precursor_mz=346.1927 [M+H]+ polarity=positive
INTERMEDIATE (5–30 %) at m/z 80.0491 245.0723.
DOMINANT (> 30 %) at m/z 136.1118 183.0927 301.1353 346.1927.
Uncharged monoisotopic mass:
345.1853
Composition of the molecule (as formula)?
C19H24FN3O2
State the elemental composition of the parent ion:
C19H25FN3O2+
What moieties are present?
amide, benzene ring, aryl fluoride
Exam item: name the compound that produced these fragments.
2-fluoro-N,N-dimethyl-5-{[4-methyl-2-(1H-pyrrol-1-yl)pentanoyl]amino}benzamide
Structure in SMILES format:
CC(C)CC(C(=O)Nc1ccc(F)c(C(=O)N(C)C)c1)n1cccc1
Which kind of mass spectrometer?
Orbitrap ID-X
CE:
NCE 20%
